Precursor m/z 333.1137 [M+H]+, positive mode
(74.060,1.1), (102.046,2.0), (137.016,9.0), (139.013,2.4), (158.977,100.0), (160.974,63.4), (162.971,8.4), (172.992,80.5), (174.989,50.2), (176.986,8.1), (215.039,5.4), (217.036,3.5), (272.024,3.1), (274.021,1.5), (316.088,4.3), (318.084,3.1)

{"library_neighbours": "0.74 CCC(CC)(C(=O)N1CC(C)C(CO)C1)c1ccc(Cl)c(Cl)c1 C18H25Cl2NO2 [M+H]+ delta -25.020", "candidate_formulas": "C15H22Cl2N2O2 (+1.8 ppm), C21H16O4 (+4.7 ppm), C11H26ClN2O3PS (-7.8 ppm), C10H20Cl2F2N6 (-9.1 ppm); 82 CHNOPSFCl formulas within 10 ppm", "formula": "C15H22Cl2N2O2", "fragments": "316.088 C15H20Cl2NO2+; 272.024 C12H12Cl2NO2+; 215.039 C11H13Cl2+", "neutral_losses": "H3N (ammonia) to 316.088", "groups": "amide; alcohol; primary amine; benzene ring; aryl chloride", "smiles": "C(O)(CN)CNC(=O)C(CC)(CC)c1ccc(Cl)c(Cl)c1", "name": "N-(3-amino-2-hydroxypropyl)-2-(3,4-dichlorophenyl)-2-ethylbutanamide", "instrument": "Bruker timsTOF Pro 2", "collision_energy": "40 eV", "ccs": "181.4"}
